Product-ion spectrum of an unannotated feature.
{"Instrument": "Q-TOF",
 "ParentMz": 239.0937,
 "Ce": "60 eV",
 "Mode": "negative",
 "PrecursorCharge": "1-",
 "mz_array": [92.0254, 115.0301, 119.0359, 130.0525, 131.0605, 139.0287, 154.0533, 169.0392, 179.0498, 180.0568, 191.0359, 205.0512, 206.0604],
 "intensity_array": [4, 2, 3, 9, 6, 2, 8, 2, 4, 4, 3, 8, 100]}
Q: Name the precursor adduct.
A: [M-H]-
Q: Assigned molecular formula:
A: C13H12N4O
Q: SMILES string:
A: COCc1cccc(Nc2cncc(C#N)n2)c1
